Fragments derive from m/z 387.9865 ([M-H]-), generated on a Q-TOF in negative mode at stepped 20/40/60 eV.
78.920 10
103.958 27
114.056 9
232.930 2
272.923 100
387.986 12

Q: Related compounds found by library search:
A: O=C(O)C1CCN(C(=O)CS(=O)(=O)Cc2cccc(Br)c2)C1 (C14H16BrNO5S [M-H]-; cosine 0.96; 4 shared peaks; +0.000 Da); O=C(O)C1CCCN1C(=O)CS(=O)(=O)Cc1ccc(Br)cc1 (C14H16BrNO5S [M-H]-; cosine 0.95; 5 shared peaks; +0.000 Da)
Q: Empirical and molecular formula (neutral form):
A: C14H16BrNO5S
Q: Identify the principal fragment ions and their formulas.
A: 272.923 C9H6BrO3S-; 103.958 C2O3S-; 78.920 Br-
Q: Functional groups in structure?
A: carboxylic acid; amide; sulfone; benzene ring; pyrrolidine; aryl bromide
Q: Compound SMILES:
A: O=C(O)C1CCCN1C(=O)CS(=O)(=O)Cc1cccc(Br)c1
